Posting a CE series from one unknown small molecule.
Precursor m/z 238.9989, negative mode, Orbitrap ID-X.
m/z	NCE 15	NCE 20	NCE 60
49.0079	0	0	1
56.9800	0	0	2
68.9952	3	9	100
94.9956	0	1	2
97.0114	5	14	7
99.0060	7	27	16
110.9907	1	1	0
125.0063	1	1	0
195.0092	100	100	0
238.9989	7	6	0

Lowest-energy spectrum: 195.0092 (C7H6F3OS-) on top. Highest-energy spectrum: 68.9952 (CF3-) on top.
ADDUCT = [M-H]-
FRAGMENTS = 195.0092 C7H6F3OS-, 99.0060 C2H2F3O-, 97.0114 C5H5S-, 68.9952 CF3-
FORMULA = C8H7F3O3S
SMILES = FC(F)(F)COCc1ccc(C(=O)O)s1
